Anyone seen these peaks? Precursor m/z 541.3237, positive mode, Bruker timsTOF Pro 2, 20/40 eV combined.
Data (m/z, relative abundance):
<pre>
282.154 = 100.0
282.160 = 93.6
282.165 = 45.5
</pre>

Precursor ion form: [2M+Na]+
Calc. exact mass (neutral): 259.1685
Which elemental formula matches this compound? C15H21N3O
